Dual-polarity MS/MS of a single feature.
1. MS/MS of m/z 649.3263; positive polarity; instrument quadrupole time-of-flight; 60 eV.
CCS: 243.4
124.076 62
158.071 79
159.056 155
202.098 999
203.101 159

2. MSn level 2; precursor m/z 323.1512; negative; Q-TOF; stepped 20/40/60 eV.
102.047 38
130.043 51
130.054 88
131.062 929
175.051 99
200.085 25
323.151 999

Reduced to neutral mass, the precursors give 324.1595 from 649.3263 as [2M+H]+; 324.1585 from 323.1512 as [M-H]-.
Q: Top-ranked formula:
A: C18H20N4O2
Q: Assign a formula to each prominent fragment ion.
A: from the [M-H]- precursor, 175.051 C9H7N2O2-; 131.062 C8H7N2-; 130.054 C8H6N2-; 130.043 C7H4N3-
Q: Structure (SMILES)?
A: Cc1ccc2[nH]nc(C(=O)N3CCOCC3c3cccn3C)c2c1
